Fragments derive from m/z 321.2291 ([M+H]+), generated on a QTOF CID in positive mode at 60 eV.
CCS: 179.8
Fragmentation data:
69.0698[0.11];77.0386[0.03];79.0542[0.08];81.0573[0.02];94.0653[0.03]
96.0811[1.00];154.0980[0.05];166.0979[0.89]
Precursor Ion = C17H29N4O2+
Fragments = 166.0979 C8H12N3O+; 154.0980 C7H12N3O+; 96.0811 C6H10N+; 79.0542 C6H7+; 69.0698 C5H9+
Formula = C17H28N4O2
Rdbe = 6
Smiles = CC(C)C(C)N(C(=O)Cn1nc2n(c1=O)CCCCC2)C1CC1
